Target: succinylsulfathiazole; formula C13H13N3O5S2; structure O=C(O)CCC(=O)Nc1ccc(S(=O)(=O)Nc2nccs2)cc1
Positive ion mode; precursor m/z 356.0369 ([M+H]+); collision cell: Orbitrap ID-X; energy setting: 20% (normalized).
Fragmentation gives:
abundant, 30-100%: m/z 256.0273 356.0374
less abundant, 5-30%: m/z 156.0116 192.0658 108.0445 338.0273 101.0168 100.0091
low abundance, 0-5%: m/z 176.0708 162.9637 238.0179 220.0721
